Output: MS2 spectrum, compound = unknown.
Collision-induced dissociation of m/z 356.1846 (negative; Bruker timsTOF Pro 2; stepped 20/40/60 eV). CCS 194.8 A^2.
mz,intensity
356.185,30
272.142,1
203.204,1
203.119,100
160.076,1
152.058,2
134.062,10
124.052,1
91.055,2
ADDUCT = [M-H]-
FORMULA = C17H23N7O2
SMILES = Cc1ccc(C(=O)N2CCN(C(=O)NC(C)c3nnnn3C)CC2)cc1
